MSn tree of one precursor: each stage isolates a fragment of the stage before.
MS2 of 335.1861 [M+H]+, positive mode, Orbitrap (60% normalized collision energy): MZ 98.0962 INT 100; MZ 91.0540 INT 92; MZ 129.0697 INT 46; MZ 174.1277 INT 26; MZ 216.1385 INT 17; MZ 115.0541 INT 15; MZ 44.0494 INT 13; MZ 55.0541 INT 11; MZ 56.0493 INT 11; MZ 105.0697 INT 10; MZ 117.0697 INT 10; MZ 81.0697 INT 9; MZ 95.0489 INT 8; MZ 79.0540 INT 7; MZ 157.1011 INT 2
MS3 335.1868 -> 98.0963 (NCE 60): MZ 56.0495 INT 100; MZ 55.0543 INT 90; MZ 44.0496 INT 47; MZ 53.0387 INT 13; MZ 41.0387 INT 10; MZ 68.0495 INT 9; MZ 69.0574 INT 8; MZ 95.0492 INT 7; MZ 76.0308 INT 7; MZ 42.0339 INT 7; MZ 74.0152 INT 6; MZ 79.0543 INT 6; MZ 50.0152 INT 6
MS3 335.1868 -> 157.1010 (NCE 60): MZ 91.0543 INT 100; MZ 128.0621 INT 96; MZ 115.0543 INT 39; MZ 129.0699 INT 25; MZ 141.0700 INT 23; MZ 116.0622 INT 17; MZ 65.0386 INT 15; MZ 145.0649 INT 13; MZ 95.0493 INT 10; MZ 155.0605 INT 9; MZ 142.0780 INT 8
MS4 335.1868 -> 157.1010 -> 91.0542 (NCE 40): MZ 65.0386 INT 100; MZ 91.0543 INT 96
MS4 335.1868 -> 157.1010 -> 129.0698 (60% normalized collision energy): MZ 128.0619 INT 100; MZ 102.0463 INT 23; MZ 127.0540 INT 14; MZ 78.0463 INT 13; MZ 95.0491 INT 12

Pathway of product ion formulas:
C20H23N4O+ -(C14H11N3O)-> C6H12N+
C20H23N4O+ -(C8H10N4O)-> C12H13+ -(C5H6)-> C7H7+
C20H23N4O+ -(C8H10N4O)-> C12H13+ -(C2H4)-> C10H9+
Provide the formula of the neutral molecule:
C20H22N4O
Compound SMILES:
O=C(Cn1nnc2ccccc21)N1CCCCCC1c1ccccc1
